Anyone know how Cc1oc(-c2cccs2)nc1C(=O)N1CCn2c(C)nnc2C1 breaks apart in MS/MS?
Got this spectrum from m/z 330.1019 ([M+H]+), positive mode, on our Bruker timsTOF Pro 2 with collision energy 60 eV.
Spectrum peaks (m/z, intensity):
94.9957 0.19
110.9905 0.02
122.0066 1.00
150.0016 0.23
164.0174 0.05
192.0128 0.04
CCS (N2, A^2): 179.7
